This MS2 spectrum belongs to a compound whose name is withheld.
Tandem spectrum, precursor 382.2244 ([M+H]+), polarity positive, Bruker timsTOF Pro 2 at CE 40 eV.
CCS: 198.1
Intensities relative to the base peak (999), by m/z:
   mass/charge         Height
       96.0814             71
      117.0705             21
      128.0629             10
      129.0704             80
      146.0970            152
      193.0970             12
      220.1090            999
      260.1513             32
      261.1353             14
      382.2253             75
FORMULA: C21H27N5O2
SMILES: c1c(C(=O)N2CC(N)C(c3ccccc3)C2)nn2c1COC1(CCNCC1)C2
